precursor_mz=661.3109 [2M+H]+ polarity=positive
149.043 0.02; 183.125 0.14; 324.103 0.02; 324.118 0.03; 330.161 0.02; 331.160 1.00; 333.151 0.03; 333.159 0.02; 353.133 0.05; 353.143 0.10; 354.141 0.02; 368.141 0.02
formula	C17H22N4OS
fragments	331.160 C17H23N4OS+; 183.125 C8H15N4O+
smiles	Cc1[nH]ncc1CCCNC(=O)NC1CCSc2ccccc21
instrument	Bruker timsTOF Pro 2
collision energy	20 eV
ccs	251.1
